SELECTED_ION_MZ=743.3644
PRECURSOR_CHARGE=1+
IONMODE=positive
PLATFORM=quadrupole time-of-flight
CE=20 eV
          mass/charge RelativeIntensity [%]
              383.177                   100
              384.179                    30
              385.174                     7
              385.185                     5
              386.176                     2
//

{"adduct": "[2M+Na]+", "neutral_mass": "360.1871", "formula": "C20H28N2O2S", "precursor_ion": "C40H56N4NaO4S2+"}
